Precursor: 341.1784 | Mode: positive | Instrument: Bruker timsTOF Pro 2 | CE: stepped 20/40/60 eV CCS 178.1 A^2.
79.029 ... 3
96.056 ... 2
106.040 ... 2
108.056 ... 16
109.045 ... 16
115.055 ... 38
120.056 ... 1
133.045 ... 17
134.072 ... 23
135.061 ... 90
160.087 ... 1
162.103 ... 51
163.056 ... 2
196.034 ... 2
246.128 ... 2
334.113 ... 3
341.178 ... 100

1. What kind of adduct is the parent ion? [M+H]+
2. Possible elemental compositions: C11H23ClF2N8 (+2.6 ppm), C19H21FN4O (+3.5 ppm), C16H27F3O2S (+8.0 ppm), C14H24N6O2S (+8.8 ppm); 42 CHNOPSFCl formulas within 10 ppm
3. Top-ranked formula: C19H21FN4O
4. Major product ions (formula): 162.103 C9H12N3+; 135.061 C9H8F+; 134.072 C7H8N3+; 133.045 C9H6F+; 115.055 C9H7+; 109.045 C7H6F+; 108.056 C5H6N3+; 79.029 C4H3N2+
5. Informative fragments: 109.045 = fluorobenzyl
6. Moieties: amide; benzene ring; piperidine; pyrimidine; aryl fluoride
7. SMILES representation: c1cc(C2(C(=O)NC3CCCN(c4ncccn4)C3)CC2)ccc1F
